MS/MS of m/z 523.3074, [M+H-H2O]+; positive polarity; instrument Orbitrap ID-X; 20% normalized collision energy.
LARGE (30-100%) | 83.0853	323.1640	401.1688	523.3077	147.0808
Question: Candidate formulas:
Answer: C26H50Cl2N2O5 (+1.9 ppm), C25H44F4N4O2S (-2.6 ppm), C24H45N8O2PS (-3.1 ppm), C32H44O7 (+3.7 ppm); 98 CHNOPSFCl formulas within 5 ppm
Question: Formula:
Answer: C32H44O7
Question: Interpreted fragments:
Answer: 323.1640 C21H23O3+, 147.0808 C10H11O+, 83.0853 C6H11+
